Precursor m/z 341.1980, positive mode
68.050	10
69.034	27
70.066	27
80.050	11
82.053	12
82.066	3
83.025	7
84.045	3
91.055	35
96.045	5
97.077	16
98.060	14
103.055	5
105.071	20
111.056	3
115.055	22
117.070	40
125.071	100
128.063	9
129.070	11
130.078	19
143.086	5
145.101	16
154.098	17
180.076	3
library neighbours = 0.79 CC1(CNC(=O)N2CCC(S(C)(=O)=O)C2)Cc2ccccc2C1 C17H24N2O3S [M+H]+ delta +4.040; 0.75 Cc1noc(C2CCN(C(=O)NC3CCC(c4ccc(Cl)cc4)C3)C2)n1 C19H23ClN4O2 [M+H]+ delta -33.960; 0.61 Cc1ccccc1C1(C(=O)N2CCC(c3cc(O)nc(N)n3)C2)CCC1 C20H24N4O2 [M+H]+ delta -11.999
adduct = [M+H]+
formula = C19H24N4O2
smiles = Cc1noc(C2CCN(C(=O)NC3CCc4ccccc4CC3)C2)n1
instrument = Bruker timsTOF Pro 2
collision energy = 60 eV
ccs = 180.8
